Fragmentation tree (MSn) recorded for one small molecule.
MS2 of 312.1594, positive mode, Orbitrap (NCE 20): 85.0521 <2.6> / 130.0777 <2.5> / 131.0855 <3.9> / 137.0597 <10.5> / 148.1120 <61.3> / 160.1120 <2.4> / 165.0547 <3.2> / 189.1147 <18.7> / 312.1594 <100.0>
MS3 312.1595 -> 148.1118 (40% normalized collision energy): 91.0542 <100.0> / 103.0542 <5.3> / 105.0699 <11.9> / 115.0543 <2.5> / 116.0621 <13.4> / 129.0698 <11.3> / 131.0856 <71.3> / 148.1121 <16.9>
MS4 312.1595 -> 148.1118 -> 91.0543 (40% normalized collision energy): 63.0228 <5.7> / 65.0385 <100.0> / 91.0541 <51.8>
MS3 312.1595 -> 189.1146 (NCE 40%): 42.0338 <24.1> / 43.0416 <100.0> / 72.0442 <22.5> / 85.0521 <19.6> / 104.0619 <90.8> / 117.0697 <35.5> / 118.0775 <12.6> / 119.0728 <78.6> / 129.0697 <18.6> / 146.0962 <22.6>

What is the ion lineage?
C19H22NO3+ -(C9H8O3)-> C10H14N+ -(C3H7N)-> C7H7+
C19H22NO3+ -(C7H7O2)-> C12H15NO+
Adduct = [M+H]+
Formula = C19H21NO3
Smiles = COc1ccc(OCC(=O)N2CCC(c3ccccc3)C2)cc1
